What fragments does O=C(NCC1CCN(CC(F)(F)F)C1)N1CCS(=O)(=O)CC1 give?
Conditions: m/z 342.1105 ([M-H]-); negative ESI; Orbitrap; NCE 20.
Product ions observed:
small peaks [up to 5%]: 278.148	224.101	70.066 | mid-size peaks [5 to 30%]: 342.108	250.117	63.962 | big peaks [over 30%]: 134.028
